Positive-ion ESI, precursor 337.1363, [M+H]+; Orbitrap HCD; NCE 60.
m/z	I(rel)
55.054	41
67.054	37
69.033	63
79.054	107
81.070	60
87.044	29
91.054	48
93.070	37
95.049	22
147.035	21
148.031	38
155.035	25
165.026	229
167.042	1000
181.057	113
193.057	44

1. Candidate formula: C17H18F2N2O3
2. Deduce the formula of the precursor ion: C17H19F2N2O3+
3. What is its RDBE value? 9
4. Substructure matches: carboxylic acid; aniline nitrogen; nitrile; benzene ring; piperidine; aryl fluoride
5. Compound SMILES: C(#N)c1cc(F)c(N2CCC(C3CCC(C(=O)O)O3)CC2)c(F)c1
